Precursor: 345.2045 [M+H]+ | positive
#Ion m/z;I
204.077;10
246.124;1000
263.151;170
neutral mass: 344.1961
formula: C17H24N6O2
fragments: 263.151 C13H19N4O2+; 246.124 C13H16N3O2+
smiles: Cc1nccn1CCCC(=O)N1CCCC(c2cc(C(N)=O)[nH]n2)C1
instrument: Bruker timsTOF Pro 2
collision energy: 40 eV
ccs: 171.1
